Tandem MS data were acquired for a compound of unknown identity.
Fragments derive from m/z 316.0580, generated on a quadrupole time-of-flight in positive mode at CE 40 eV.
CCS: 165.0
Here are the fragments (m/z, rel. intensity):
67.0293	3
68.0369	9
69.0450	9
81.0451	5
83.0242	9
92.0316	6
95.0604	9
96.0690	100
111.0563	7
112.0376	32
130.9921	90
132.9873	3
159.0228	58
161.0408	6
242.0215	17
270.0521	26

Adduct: [M+H]+
Neutral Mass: 315.0501
Precursor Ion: C9H13F3N3O4S+
Fragments: 270.0521 C8H11F3N3O2S+; 242.0215 C6H7F3N3O2S+; 159.0228 C5H7N2O2S+; 112.0376 C3H5F3N+; 96.0690 C5H8N2+; 95.0604 C5H7N2+; 69.0450 C3H5N2+; 68.0369 C3H4N2+
Neutral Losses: CH2O2 (formic acid (or H2O + CO)) to 270.0521; C3H6O2 (C3H6O2 (methyl acetate or propionic acid)) to 242.0215
Formula: C9H12F3N3O4S
Rdbe: 4
Groups: carboxylic acid, sulfonamide, pyrazole, trifluoromethyl
Smiles: CCn1cc(S(=O)(=O)NC(CC(F)(F)F)C(=O)O)cn1
